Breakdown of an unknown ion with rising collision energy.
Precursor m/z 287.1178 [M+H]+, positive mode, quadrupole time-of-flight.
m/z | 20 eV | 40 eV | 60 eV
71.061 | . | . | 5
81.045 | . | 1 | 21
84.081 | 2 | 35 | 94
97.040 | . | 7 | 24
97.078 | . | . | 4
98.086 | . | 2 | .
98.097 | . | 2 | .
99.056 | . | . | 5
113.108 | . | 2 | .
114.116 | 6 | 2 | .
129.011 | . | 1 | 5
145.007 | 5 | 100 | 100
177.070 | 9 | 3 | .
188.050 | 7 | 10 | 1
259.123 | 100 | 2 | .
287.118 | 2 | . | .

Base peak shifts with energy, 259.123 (C10H19N4O2S+) first, then 145.007 (C4H5N2O2S+) at the top of the ramp.
Question: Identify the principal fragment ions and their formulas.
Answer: 259.123 C10H19N4O2S+; 188.050 C6H10N3O2S+; 145.007 C4H5N2O2S+; 97.040 C4H5N2O+; 84.081 C5H10N+; 81.045 C4H5N2+
Question: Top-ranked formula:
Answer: C11H18N4O3S
Question: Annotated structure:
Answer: c1(S(=O)(=O)N2CCNC(=O)C2C(C)C)cnn(C)c1
